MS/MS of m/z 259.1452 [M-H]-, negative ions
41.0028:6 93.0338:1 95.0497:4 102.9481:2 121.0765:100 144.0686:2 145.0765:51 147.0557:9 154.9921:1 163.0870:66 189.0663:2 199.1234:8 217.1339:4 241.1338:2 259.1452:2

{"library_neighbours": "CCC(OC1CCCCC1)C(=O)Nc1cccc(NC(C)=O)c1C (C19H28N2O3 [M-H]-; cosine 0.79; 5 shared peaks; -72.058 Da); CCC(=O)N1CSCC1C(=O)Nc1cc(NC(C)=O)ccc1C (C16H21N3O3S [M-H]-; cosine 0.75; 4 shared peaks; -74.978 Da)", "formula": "C15H20N2O2", "smiles": "CC(=O)Nc1cccc(NC(=O)C2CC2(C)C)c1C", "instrument": "Orbitrap ID-X", "collision_energy": "45% (normalized)"}
